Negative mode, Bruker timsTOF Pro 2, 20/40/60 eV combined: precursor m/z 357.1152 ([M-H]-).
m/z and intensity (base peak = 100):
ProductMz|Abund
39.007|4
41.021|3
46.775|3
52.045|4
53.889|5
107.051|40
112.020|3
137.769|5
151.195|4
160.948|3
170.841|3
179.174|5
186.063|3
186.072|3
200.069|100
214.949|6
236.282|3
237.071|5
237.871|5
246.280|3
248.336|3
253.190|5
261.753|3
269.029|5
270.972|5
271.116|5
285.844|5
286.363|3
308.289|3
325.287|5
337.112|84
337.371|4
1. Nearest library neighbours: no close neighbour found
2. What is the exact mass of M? 358.1241
3. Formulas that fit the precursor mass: C18H16F2N4O2 (-4.6 ppm), C11H23ClN4O7 (-8.5 ppm), C17H27O2PS2 (+9.7 ppm); 96 CHNOPSFCl formulas within 10 ppm
4. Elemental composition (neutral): C18H16F2N4O2
5. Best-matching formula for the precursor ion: C18H15F2N4O2-
6. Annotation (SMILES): Cc1nc(-c2cccc(NC(=O)Cc3ccccc3OC(F)F)c2)n[nH]1
